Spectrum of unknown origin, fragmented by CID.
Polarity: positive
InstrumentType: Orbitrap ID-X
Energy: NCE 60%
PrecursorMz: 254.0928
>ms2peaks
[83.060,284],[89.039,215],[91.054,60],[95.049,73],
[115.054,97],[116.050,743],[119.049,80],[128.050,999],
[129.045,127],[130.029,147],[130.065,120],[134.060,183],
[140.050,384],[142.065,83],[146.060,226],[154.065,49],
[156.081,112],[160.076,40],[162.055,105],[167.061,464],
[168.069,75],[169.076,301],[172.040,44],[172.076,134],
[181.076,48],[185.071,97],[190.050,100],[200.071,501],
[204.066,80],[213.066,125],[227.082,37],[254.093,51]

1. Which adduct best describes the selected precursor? [M+H]+
2. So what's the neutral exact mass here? 253.0851
3. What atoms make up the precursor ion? C14H12N3O2+
4. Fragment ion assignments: 172.040 C10H6NO2+, 146.060 C9H8NO+, 140.050 C10H6N+, 130.065 C9H8N+, 128.050 C9H6N+, 83.060 C4H7N2+
5. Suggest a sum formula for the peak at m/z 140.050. C10H6N+
6. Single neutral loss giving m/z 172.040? C4H6N2
7. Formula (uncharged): C14H11N3O2
8. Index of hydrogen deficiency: 11
9. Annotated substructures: carboxylic acid, benzene ring, pyridine, imidazole
10. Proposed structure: Cc1nccn1-c1cc(C(=O)O)c2ccccc2n1
